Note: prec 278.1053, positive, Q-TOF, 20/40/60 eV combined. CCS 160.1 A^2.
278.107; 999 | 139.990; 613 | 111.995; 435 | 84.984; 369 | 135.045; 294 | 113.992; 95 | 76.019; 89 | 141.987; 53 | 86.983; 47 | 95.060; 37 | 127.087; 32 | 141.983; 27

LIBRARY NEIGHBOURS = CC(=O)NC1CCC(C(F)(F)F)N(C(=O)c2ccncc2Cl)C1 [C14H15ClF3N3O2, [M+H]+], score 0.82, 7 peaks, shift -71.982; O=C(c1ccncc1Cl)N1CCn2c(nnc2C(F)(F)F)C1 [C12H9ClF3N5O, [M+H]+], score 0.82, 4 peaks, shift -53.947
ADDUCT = [M+H-H2O]+
CANDIDATE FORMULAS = C14H18ClN3O2 (-0.6 ppm), C7H17F4N5OS (-1.4 ppm), C11H19ClFN3O3 (-4.4 ppm); 28 CHNOPSFCl formulas within 10 ppm
FORMULA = C14H18ClN3O2
PRECURSOR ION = C14H17ClN3O+
SMILES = CC(CNC(=O)c1ccncc1Cl)N1CCCCC1=O
